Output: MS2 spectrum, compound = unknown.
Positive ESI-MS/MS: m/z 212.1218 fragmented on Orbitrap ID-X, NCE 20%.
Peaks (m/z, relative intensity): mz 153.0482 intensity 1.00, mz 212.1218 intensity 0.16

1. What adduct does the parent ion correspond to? [M+H]+
2. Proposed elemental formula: C10H17N3S
3. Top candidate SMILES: CCCNC1CCc2nc(N)sc2C1
4. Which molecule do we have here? pramipexole
